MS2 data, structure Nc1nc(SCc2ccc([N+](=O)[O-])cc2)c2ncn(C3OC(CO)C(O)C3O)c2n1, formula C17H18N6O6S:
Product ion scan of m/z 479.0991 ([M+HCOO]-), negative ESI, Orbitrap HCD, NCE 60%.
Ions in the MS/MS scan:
44.9979 (2.1%), 57.9751 (2.3%), 132.0311 (42.4%), 165.0109 (100.0%), 238.0719 (3.1%)
242.0668 (2.8%), 267.0622 (4.6%), 268.0701 (29.5%), 301.0497 (5.6%)
